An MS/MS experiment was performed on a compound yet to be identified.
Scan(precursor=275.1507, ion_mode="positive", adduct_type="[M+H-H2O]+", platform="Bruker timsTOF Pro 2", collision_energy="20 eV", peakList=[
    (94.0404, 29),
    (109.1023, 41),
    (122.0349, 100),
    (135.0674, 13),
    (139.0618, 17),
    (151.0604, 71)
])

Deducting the [M+H-H2O]+ adduct from the precursor gives 275.1507 + 17.0033 = 292.1540 Da.
Q: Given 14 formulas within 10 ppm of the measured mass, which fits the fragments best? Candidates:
C14H20N4O3 +1.5 ppm, 100%
C8H21N8O2P +5.1 ppm, 100%
C12H19F3N4O +9.9 ppm, 100%
Equal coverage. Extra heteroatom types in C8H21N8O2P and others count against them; C14H20N4O3 stands (+1.5 ppm, RDBE 7).
Given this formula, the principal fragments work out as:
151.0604 C6H7N4O+, loss of C8H12O
139.0618 C5H7N4O+, loss of C9H12O
122.0349 C5H4N3O+, loss of C9H15NO
109.1023 C8H13+, loss of C6H6N4O2
94.0404 C4H4N3+, loss of C10H15NO2
Fragmentation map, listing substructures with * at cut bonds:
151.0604 *CNC(=O)c1nccnc1N
139.0618 *NC(=O)c1nccnc1N
122.0349 *C(=O)c1nccnc1N
109.1023 *CC(*)C1CCCCC1
The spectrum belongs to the C14H20N4O3 compound Nc1nccnc1C(=O)NCC(C(=O)O)C1CCCCC1.
